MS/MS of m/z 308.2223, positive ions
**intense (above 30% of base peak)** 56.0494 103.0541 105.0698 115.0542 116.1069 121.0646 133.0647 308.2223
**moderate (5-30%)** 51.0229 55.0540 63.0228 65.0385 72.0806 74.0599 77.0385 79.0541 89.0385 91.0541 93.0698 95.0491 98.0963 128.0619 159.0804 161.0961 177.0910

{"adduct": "[M+H]+", "neutral_mass": "307.2147", "formula": "C18H29NO3", "fragments": "133.0647 C9H9O+; 121.0646 C8H9O+; 116.1069 C6H14NO+; 105.0698 C8H9+; 103.0541 C8H7+", "class": "Tyrosols and derivatives", "smiles": "CC(C)NCC(O)COc1ccc(CCOCC2CC2)cc1", "name": "Levobetaxolol", "instrument": "Orbitrap ID-X, MSn scans merged into one pseudo-MS2", "collision_energy": "merged NCE 20/30/40/45/60"}
